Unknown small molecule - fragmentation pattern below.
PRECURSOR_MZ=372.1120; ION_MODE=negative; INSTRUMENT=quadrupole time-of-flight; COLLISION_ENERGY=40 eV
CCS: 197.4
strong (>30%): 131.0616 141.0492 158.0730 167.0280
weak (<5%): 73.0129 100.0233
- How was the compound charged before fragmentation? [M+HCOO]-
- Give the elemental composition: C16H17N5OS
- Candidate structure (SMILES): C(C)(NC(=O)Nc1cnn(-c2ccccc2)c1)c1csc(C)n1
